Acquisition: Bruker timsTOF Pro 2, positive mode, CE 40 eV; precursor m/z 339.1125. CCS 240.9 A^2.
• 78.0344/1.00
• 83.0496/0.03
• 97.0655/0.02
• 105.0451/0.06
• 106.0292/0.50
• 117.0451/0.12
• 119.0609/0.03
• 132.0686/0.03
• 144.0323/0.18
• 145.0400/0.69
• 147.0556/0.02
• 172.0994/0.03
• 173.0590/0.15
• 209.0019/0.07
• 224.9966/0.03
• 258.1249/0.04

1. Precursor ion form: [M+H]+
2. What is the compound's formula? C14H18N4O4S
3. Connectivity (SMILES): CC1(CNC(=O)c2nc(S(N)(=O)=O)c3ccccn23)CCOC1
